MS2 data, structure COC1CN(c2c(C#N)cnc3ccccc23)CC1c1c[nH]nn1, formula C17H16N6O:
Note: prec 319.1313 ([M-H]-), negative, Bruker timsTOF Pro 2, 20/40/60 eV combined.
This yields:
168.056 139 C10H6N3-
205.077 67 C14H9N2-
218.073 116 C14H8N3-
232.088 412 C15H10N3-
287.105 1000 C16H11N6-
319.131 554 C17H15N6O-
CCS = 185.9
